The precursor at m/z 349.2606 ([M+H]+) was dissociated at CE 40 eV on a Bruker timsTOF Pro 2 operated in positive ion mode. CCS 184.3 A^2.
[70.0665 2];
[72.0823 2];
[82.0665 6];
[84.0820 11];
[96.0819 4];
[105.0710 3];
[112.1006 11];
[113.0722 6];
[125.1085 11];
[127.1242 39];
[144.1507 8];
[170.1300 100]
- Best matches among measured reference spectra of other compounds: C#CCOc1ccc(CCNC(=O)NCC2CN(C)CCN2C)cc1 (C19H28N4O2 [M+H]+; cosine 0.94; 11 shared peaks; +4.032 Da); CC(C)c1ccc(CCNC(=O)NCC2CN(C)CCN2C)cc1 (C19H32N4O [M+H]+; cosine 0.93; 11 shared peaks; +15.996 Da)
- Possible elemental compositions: C16H33FN4O3 (-1.0 ppm), C19H32N4O2 (+2.3 ppm), C14H33ClN8 (+4.7 ppm), C16H36N4O2S (-7.4 ppm), C24H32N2 (-9.3 ppm); 13 CHNOPSFCl formulas within 10 ppm
- Elemental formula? C19H32N4O2
- Formula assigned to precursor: C19H33N4O2+
- Which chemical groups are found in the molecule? tertiary amine, urea, benzene ring, piperazine
- Candidate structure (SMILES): CC(C)OCc1cccc(CNC(=O)NCC2CN(C)CCN2C)c1
